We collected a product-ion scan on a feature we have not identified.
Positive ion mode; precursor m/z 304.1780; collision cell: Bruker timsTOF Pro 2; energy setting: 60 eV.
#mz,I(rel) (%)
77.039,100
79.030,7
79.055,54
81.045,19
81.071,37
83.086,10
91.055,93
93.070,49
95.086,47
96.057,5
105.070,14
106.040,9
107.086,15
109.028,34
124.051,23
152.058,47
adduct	[M+H]+
formula	C15H21N5O2
smiles	Cn1nnc2c(=O)n(CC3CC4(CCCCC4)CO3)cnc21
